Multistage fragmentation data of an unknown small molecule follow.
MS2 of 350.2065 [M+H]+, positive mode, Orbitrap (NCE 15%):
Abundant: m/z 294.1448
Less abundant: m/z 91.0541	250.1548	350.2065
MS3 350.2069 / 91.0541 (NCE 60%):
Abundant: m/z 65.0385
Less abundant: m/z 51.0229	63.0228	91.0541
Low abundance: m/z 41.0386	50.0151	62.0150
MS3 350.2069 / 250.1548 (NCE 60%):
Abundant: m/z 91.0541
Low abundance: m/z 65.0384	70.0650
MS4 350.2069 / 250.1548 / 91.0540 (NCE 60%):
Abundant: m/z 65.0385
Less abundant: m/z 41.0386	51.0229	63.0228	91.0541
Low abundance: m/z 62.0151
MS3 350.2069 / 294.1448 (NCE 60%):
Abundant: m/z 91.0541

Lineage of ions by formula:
C18H28N3O4+, minus C11H21N3O4 gives C7H7+
C18H28N3O4+, minus C5H8O2 gives C13H20N3O2+, minus C6H13N3O2 gives C7H7+
C18H28N3O4+, minus C4H8 gives C14H20N3O4+
Question: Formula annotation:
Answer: C18H27N3O4
Question: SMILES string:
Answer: CC(C)(C)OC(=O)N1CCC(NC(=O)OCc2ccccc2)C(N)C1
